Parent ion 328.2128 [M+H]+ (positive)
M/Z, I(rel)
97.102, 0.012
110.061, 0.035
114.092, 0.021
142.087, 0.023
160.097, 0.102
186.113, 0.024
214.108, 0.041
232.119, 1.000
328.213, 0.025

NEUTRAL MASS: 327.2046
CANDIDATE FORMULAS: C10H27ClFN9 (-2.1 ppm), C17H29NO5 (+2.9 ppm), C17H30ClN3O (-6.8 ppm); 17 CHNOPSFCl formulas within 10 ppm
FORMULA: C17H29NO5
FRAGMENTS: 232.119 C10H18NO5+, 214.108 C10H16NO4+, 160.097 C7H14NO3+, 110.061 C6H8NO+
SMILES: COCC1(C(=O)O)CCN(C(=O)C(C)OC2CCCCCC2)C1
INSTRUMENT: Bruker timsTOF Pro 2
COLLISION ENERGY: 20 eV
CCS: 181.7
